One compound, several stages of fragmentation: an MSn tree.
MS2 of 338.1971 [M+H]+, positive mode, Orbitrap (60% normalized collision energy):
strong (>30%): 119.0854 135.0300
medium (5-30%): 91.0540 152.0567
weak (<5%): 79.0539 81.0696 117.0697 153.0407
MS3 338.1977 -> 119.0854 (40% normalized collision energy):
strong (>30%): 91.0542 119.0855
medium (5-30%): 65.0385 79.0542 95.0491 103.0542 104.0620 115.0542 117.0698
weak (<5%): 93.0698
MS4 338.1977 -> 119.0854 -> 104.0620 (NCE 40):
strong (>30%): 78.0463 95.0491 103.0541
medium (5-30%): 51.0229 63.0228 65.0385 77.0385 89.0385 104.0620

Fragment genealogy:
C19H24N5O+ -(C10H13N5O)-> C9H11+ -(CH3)-> C8H8+
1. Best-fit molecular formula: C19H23N5O
2. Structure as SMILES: c1cc(C2(CNc3nc4[nH]ncc4c(=O)[nH]3)CCCC2)c(C)cc1C
